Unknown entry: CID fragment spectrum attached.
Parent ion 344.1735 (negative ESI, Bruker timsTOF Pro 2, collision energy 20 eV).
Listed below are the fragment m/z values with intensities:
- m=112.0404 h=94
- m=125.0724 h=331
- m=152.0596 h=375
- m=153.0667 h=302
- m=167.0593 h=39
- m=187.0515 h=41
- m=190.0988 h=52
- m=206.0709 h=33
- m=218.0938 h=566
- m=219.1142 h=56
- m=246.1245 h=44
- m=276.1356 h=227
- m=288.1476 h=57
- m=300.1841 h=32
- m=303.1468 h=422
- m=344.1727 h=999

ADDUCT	[M-H]-
NEUTRAL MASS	345.1801
PRECURSOR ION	C17H22N5O3-
FRAGMENTS	303.1468 C15H19N4O3-, 218.0938 C11H12N3O2-, 153.0667 C7H9N2O2-, 125.0724 C6H9N2O-, 112.0404 C5H6NO2-
NEUTRAL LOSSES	C2H3N (acetonitrile) to 303.1468
FORMULA	C17H23N5O3
RDBE	9
GROUPS	amide, lactam, pyrazole
SMILES	CCc1onc(C)c1NC(=O)C1CC(=O)N(C)C1c1cnn(C)c1C
